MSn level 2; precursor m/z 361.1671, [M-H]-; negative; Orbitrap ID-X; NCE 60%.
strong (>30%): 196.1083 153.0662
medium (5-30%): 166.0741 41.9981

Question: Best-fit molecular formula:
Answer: C18H23FN4O3
Question: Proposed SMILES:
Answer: c1c(NC(=O)N2CCC3(C2)NC(=O)N(C(C)C)C3=O)ccc(CC)c1F
